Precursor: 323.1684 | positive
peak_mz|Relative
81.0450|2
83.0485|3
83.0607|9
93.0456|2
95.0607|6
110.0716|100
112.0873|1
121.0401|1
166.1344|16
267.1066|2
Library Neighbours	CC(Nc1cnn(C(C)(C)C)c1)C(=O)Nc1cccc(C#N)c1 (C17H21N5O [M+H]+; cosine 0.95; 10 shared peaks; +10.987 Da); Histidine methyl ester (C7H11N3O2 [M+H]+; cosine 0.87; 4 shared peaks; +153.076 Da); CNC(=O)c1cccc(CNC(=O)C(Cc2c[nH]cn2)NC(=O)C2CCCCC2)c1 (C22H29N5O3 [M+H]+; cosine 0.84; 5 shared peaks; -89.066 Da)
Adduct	[M+H]+
Formula	C16H20F2N4O
Fragments	166.1344 C9H16N3+; 110.0716 C5H8N3+; 95.0607 C5H7N2+
Smiles	CC(Nc1cnn(C(C)(C)C)c1)C(=O)Nc1ccc(F)cc1F
Instrument	Bruker timsTOF Pro 2
Collision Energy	40 eV
Ccs	179.8
